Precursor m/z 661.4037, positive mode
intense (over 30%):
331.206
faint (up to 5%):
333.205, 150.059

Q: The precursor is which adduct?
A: [2M+H]+
Q: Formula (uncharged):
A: C16H30N2O3S
Q: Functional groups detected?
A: sulfone; urea; pyrrolidine
Q: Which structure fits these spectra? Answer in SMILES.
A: CCC1(CC)CCC(NC(=O)N2CCC(S(C)(=O)=O)C2)CC1
Q: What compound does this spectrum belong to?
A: N-(4,4-diethylcyclohexyl)-3-methanesulfonylpyrrolidine-1-carboxamide
Q: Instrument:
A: Bruker timsTOF Pro 2
Q: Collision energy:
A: 20 eV
Q: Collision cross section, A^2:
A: 263.1
